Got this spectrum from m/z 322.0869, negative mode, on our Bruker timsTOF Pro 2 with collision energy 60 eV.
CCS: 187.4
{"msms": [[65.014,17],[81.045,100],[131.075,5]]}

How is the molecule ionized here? [M-H]-
Neutral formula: C14H17N3O4S
Can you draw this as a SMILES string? c1cc(S(=O)(=O)Nc2ccc(C(C)(C)C(=O)O)cc2)nn1C
